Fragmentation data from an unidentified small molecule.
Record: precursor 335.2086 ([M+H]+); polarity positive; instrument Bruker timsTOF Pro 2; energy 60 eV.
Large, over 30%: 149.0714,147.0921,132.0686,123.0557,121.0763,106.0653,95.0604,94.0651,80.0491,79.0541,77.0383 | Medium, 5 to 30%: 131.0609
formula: C17H26N4O3
smiles: N1(C(=O)c2cn(C)nc2C2CCOCC2)CCCC(C(=O)NC)C1
name: N-methyl-1-[1-methyl-3-(oxan-4-yl)-1H-pyrazole-4-carbonyl]piperidine-3-carboxamide
